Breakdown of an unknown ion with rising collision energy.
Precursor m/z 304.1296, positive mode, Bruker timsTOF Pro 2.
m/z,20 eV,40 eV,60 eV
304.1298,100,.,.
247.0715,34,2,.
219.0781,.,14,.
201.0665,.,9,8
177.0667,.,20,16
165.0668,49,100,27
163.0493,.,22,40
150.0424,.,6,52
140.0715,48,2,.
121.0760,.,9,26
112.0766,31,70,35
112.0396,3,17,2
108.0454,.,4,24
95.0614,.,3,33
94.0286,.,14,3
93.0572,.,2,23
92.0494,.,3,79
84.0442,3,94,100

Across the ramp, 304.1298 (C15H18N3O4+) is the base peak at the low end and 84.0442 (C4H6NO+) at the high end.
ADDUCT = [M+H]+
FRAGMENTS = 247.0715 C12H11N2O4+, 219.0781 C11H11N2O3+, 177.0667 C9H9N2O2+, 165.0668 C8H9N2O2+, 163.0493 C8H7N2O2+, 150.0424 C7H6N2O2+, 140.0715 C7H10NO2+, 121.0760 C7H9N2+
FORMULA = C15H17N3O4
SMILES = C(=O)(Nc1ccc2c(c1)oc(=O)n2C)C1CC(=O)N(CC)C1
